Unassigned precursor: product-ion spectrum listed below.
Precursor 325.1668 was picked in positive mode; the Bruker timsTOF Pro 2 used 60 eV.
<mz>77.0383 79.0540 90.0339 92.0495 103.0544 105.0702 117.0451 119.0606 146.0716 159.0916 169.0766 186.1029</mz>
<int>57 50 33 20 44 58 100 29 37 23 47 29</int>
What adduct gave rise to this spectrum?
[M+H]+
Neutral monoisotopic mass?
324.1586
Parent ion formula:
C18H21N4O2+
Exercise: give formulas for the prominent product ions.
117.0451 C7H5N2+; 105.0702 C8H9+; 77.0383 C6H5+
Chemical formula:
C18H20N4O2
Which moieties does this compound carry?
amide; nitrile; pyridine; pyrrolidine; furan
Propose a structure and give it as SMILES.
CC(=O)NCc1ccc(C2CCCN2c2nc(C)ccc2C#N)o1
